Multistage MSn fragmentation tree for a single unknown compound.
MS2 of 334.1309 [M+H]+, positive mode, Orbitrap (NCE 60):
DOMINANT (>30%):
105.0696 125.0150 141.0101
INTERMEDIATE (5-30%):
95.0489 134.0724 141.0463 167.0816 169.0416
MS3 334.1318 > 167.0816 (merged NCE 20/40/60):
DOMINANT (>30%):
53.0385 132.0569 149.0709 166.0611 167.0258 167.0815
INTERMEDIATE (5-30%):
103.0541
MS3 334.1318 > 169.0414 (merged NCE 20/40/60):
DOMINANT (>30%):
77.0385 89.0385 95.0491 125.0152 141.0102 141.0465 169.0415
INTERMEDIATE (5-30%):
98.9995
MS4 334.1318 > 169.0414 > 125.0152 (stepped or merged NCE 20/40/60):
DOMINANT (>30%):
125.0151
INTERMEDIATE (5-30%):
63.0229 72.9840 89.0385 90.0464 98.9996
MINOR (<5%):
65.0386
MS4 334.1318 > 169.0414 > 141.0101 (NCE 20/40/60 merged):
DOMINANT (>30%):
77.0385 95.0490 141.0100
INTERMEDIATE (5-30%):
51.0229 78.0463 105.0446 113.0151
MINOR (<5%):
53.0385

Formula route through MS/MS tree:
C17H21ClN3O2+ -(C8H11N3O)-> C9H10ClO+ -(C2H4O)-> C7H6Cl+
C17H21ClN3O2+ -(C8H11N3O)-> C9H10ClO+ -(C2H4)-> C7H6ClO+
FORMULA	C17H20ClN3O2
SMILES	CCOc1cc(Cl)ccc1CNC(=O)c1cc(C2CC2)n(C)n1
